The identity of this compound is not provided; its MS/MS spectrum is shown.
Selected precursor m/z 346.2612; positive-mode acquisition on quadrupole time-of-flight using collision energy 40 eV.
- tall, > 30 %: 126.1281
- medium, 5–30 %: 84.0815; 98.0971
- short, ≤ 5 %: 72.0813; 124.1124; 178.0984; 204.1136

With [M+H]+ as the ion type, we get M = 346.2612 - 1.0073 = 345.2539.
Elemental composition C19H31N5O (+3.1 ppm, RDBE 7), picked from 8 formulas within 10 ppm.
Interpreting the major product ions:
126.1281 C8H16N+, loss of C11H16N4O
98.0971 C6H12N+, loss of C13H20N4O
84.0815 C5H10N+, loss of C14H22N4O; tetrahydropyridinium (piperidine type)
The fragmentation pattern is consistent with N1(C2CCN(CCC)CC2)CCN(c2cccc(C(=O)NC)n2)CC1, formula C19H31N5O.
